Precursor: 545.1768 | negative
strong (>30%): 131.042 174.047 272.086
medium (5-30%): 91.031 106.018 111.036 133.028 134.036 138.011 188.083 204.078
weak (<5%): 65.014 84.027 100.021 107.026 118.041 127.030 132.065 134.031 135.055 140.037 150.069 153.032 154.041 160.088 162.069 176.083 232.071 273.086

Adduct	[2M-H]-
Neutral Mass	273.0925
Formula	C11H13F2N3O3
Precursor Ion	C22H25F4N6O6-
Smiles	Cn1ncc(C(=O)NCC2(C(=O)O)CC2)c1C(F)F
Instrument	Bruker timsTOF Pro 2
Collision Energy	60 eV
Ccs	226.0
